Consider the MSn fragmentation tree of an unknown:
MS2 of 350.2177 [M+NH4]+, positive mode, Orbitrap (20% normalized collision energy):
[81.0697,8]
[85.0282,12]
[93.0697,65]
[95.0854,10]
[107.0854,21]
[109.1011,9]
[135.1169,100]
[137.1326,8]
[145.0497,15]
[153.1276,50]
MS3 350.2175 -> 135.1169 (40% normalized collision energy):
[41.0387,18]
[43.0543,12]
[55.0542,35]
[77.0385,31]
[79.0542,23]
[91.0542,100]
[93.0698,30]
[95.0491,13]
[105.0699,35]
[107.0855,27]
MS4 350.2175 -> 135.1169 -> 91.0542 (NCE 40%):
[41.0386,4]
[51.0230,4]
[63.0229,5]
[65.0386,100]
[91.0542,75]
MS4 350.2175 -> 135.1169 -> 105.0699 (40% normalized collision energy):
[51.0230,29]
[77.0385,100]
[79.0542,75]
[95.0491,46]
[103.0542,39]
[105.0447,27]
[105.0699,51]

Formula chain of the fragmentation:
C16H32NO7+ -(C6H17NO7)-> C10H15+ -(C3H8)-> C7H7+
C16H32NO7+ -(C6H17NO7)-> C10H15+ -(C2H6)-> C8H9+
Formula: C16H28O7
Class: Prenol lipids / Terpene glycosides
Name: Rosiridin
Smiles: O1C(CO)C(O)C(O)C(O)C1OCC=C(C)C(O)CC=C(C)C
